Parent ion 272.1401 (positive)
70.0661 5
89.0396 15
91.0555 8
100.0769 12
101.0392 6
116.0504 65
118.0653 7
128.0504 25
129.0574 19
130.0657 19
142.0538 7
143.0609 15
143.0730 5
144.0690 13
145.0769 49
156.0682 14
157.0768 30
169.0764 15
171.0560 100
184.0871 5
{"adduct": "[M+H]+", "neutral_mass": "271.1321", "candidate_formulas": "C7H19ClFN7O (+1.7 ppm), C15H17N3O2 (+2.8 ppm), C13H22NO3P (-3.3 ppm), C8H14FN9O (+8.4 ppm); 18 CHNOPSFCl formulas within 10 ppm", "formula": "C15H17N3O2", "precursor_ion": "C15H18N3O2+", "diagnostic_ions": "100.0769 = methylene-morpholinium", "smiles": "CN1CCOC(C(=O)Nc2cccc3cnccc23)C1", "instrument": "Bruker timsTOF Pro 2", "collision_energy": "60 eV"}
